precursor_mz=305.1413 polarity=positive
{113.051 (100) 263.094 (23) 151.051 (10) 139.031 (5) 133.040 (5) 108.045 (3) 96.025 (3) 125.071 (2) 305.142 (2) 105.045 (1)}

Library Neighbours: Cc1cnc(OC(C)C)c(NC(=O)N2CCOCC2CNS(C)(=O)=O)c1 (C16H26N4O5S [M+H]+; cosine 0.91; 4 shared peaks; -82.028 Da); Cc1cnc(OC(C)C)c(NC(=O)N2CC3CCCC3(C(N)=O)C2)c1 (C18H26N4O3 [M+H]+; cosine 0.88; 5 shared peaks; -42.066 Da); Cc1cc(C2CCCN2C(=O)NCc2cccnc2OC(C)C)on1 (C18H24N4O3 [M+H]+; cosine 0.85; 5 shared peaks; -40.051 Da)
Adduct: [M+H]+
Candidate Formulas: C15H17FN4O2 (+1.5 ppm), C15H20N4OS (-5.8 ppm), C14H21FO6 (+5.9 ppm), C9H19F3N4O4 (-6.0 ppm); 35 CHNOPSFCl formulas within 10 ppm
Formula: C15H17FN4O2
Precursor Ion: C15H18FN4O2+
Fragments: 263.094 C12H12FN4O2+; 151.051 C7H7N2O2+; 139.031 C6H4FN2O+; 113.051 C5H6FN2+
Rdbe: 9
Smiles: c1cc(NC(=O)NCc2ccc(OC(C)C)nc2)c(F)cn1
Instrument: Bruker timsTOF Pro 2
Collision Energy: 20/40/60 eV combined
Ccs: 178.6
